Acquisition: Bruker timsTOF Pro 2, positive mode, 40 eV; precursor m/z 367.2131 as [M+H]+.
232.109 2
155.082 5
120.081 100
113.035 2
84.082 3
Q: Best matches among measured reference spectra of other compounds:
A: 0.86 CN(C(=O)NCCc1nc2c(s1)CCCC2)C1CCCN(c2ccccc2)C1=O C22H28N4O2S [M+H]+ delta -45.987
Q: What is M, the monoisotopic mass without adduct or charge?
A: 366.2056
Q: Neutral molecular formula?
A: C21H26N4O2
Q: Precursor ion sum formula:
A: C21H27N4O2+
Q: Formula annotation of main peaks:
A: 155.082 C7H11N2O2+; 120.081 C8H10N+; 84.082 C5H10N+
Q: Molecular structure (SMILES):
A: Cc1cnccc1CCNC(=O)N(C)C1CCCN(c2ccccc2)C1=O
